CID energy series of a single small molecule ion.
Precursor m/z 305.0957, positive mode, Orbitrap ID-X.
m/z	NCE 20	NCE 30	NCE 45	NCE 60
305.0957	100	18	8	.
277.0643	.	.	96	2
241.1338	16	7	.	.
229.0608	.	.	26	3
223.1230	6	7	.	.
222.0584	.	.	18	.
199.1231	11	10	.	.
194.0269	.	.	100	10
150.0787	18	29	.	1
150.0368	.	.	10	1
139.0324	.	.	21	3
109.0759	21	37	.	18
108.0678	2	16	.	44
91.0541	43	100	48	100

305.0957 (C15H17N2O3S+) dominates at low energy and 91.0541 (C7H7+) at high energy.
Question: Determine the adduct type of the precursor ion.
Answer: [M+H]+
Question: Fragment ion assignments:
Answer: 194.0269 C9H8NO2S+, 150.0787 C8H10N2O+, 109.0759 C6H9N2+, 108.0678 C6H8N2+, 91.0541 C7H7+
Question: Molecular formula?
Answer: C15H16N2O3S
Question: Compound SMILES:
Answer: Cc1ccnc(NC(=O)CS(=O)(=O)Cc2ccccc2)c1
